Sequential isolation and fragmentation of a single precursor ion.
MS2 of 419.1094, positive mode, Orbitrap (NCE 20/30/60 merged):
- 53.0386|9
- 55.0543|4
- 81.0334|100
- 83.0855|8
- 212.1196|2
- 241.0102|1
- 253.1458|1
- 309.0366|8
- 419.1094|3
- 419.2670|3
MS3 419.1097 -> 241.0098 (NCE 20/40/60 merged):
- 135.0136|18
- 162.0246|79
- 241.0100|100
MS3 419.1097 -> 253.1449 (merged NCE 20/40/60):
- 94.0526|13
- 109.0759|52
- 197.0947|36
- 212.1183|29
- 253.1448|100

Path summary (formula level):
C20H23N2O4S2+ -(C11H14O2)-> C9H9N2O2S2+
Q: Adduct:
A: [M+H]+
Q: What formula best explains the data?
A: C20H22N2O4S2
Q: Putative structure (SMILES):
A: C1(C(=O)N(Cc2ccco2)c2nc3ccc(S(C)(=O)=O)cc3s2)CCCCC1
